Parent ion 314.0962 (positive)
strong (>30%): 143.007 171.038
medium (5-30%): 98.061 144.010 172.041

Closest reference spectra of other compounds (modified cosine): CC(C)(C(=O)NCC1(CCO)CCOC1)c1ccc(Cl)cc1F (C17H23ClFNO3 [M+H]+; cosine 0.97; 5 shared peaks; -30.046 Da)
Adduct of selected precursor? [M+H]+
Candidate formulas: C14H9F2N7 (+0.6 ppm), C15H17ClFNO3 (+2.6 ppm), C10H20ClN3O4S (+8.4 ppm), C13H19N3O2S2 (-9.4 ppm); 51 CHNOPSFCl formulas within 10 ppm
Which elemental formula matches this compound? C15H17ClFNO3
Calculated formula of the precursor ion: C15H18ClFNO3+
Peak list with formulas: 171.038 C9H9ClF+, 98.061 C5H8NO+
Identify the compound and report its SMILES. CC(C)(C(=O)NC1CC(C(=O)O)C1)c1ccc(Cl)cc1F
Name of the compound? (1s,3s)-3-[2-(4-chloro-2-fluorophenyl)-2-methylpropanamido]cyclobutane-1-carboxylic acid
Instrument: Bruker timsTOF Pro 2
Collision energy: 40 eV
CCS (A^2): 168.4
